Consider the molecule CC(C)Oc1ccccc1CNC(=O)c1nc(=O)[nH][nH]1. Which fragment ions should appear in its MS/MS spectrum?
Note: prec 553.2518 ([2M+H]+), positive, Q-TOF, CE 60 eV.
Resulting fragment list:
**Major** 107.0500 [C7H7O+]
**Moderate** 79.0550 [C6H7+] 149.0964 [C10H13O+]
CCS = 247.7
